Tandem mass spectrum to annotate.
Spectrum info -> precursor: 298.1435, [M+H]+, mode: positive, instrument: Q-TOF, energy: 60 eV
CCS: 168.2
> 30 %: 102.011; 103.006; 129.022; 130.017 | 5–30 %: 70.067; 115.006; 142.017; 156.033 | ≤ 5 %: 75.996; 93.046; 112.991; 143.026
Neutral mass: 297.1356. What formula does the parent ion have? C13H21ClN5O+. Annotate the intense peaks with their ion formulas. 156.033 C6H7ClN3+, 142.017 C5H5ClN3+, 130.017 C4H5ClN3+. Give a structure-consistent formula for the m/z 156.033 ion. C6H7ClN3+. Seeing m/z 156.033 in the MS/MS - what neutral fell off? C7H14N2O. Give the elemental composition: C13H20ClN5O. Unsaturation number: 6. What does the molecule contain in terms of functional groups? aniline nitrogen, urea, piperazine, pyrimidine, aryl chloride. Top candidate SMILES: CN(C(=O)N1CCN(c2ncncc2Cl)CC1)C(C)C.
